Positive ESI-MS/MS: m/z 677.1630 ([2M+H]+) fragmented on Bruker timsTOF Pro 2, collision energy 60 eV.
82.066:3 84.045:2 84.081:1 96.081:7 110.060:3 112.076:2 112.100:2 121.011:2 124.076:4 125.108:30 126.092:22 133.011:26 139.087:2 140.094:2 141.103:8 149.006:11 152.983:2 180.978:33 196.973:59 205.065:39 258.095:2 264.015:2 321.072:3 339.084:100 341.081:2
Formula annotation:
C15H18N2O3S2
Interpreted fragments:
196.973 C8H5O2S2+, 180.978 C8H5OS2+, 133.011 C8H5S+, 126.092 C7H12NO+, 125.108 C7H13N2+
Assigned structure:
CN1CCC(CNS(=O)(=O)c2cc3ccccc3s2)CC1=O
Exam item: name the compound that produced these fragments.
N-[(1-methyl-2-oxopiperidin-4-yl)methyl]-1-benzothiophene-2-sulfonamide
